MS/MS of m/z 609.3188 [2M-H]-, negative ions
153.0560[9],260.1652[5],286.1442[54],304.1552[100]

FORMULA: C17H23NO4
FRAGMENTS: 304.1552 C17H22NO4-; 286.1442 C17H20NO3-; 153.0560 C8H9O3-
SMILES: CCOCc1cccc(NC(=O)C2CCC(C(=O)O)CC2)c1
INSTRUMENT: Bruker timsTOF Pro 2
COLLISION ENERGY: 40 eV
CCS: 274.4
